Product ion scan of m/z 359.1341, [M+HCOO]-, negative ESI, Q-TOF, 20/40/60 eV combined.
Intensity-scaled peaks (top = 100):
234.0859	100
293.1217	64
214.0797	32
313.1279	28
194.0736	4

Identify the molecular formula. C14H17F3N4O. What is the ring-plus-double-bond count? 7. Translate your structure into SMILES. Cc1nn(CC(F)(F)F)c(C)c1CC(=O)NCc1ccc[nH]1. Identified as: 2-[3,5-dimethyl-1-(2,2,2-trifluoroethyl)-1H-pyrazol-4-yl]-N-[(1H-pyrrol-2-yl)methyl]acetamide.
